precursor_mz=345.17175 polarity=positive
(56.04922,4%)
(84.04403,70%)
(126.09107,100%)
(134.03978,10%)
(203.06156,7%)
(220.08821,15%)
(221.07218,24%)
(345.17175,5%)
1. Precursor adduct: [M+H]+
2. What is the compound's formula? C18H21FN4O2
3. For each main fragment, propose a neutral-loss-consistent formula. 220.08821 C11H11FN3O+, 126.09107 C7H12NO+, 84.04403 C4H6NO+
4. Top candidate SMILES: CC(C)N1CC(NC(=O)c2cc(-c3ccc(F)cc3)n(C)n2)CC1=O
5. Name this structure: 5-(4-fluorophenyl)-1-methyl-N-[5-oxo-1-(propan-2-yl)pyrrolidin-3-yl]-1H-pyrazole-3-carboxamide
6. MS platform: Orbitrap ID-X
7. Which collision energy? stepped or merged NCE 20/30/60
